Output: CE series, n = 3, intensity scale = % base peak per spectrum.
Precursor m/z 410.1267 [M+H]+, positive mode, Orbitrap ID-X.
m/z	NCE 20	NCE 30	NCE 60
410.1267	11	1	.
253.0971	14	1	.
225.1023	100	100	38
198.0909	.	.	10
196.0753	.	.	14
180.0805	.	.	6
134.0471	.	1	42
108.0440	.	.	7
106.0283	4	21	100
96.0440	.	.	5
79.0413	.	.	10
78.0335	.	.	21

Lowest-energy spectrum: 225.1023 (C14H13N2O+) on top. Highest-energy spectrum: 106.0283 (C6H4NO+) on top.
Q: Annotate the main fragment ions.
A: 253.0971 C15H13N2O2+, 225.1023 C14H13N2O+, 106.0283 C6H4NO+, 78.0335 C5H4N+
Q: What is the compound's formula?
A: C22H20ClN3O3
Q: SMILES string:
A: c1ccc(CC(NC(=O)c2cccnc2)C(=O)Nc2ccc(OC)c(Cl)c2)cc1
